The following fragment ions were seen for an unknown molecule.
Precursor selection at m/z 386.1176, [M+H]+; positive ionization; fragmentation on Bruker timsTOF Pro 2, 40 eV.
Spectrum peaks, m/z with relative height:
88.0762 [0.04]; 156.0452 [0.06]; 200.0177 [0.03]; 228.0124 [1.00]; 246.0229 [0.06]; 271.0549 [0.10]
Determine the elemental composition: C19H19N3O4S. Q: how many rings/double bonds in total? 12. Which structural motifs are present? amide, benzene ring, morpholine, furan, thiazole. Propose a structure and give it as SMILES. c1cccc2cc(-c3nc(C(=O)NC(C)C(=O)N4CCOCC4)cs3)oc12. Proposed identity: 2-(1-benzofuran-2-yl)-N-[1-(morpholin-4-yl)-1-oxopropan-2-yl]-1,3-thiazole-4-carboxamide.
